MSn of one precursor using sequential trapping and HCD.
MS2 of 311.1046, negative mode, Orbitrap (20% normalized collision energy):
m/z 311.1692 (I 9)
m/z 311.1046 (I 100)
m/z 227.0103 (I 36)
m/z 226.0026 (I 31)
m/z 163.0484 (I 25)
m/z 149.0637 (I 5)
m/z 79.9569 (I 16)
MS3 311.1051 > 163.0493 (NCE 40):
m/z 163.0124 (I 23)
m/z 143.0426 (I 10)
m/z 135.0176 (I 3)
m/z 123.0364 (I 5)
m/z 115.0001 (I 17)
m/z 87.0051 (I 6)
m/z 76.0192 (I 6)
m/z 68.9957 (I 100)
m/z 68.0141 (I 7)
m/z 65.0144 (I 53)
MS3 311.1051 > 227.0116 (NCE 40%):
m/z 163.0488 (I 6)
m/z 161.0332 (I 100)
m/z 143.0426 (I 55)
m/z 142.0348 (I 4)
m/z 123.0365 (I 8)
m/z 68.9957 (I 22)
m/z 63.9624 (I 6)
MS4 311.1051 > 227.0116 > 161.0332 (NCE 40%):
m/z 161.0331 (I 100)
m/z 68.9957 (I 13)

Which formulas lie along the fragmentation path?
C12H18F3N2O2S- -(C6H12O2S)-> C6H6F3N2-
C12H18F3N2O2S- -(C6H12)-> C6H6F3N2O2S- -(H2O2S)-> C6H4F3N2-
{"adduct": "[M-H]-", "formula": "C12H19F3N2O2S", "smiles": "CC(C)C(C)(C)S(=O)(=O)Cc1cc(C(F)(F)F)nn1C"}
